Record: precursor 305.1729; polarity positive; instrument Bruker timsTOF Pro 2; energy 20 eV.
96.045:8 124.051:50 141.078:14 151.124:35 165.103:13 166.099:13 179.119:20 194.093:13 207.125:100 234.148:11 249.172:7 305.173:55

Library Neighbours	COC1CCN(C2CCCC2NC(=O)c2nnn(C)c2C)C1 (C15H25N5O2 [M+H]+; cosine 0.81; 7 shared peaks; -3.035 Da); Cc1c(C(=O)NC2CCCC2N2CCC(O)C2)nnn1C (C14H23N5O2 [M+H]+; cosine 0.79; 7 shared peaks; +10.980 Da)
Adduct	[M+H]+
Formula	C14H20N6O2
Precursor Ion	C14H21N6O2+
Groups	amide, pyrazole
Smiles	Cc1c(C(=O)NC2CCCC2Oc2cnn(C)c2)nnn1C
Name	1,5-dimethyl-N-[(1S,2R)-2-[(1-methyl-1H-pyrazol-4-yl)oxy]cyclopentyl]-1H-1,2,3-triazole-4-carboxamide
